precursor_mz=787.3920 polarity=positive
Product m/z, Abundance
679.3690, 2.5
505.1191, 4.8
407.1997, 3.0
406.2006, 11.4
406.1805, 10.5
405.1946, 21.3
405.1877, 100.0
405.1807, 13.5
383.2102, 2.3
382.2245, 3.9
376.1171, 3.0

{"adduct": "[2M+Na]+", "neutral_mass": "382.2005", "formula": "C21H26N4O3", "instrument": "Bruker timsTOF Pro 2", "collision_energy": "20 eV", "ccs": "265.2"}
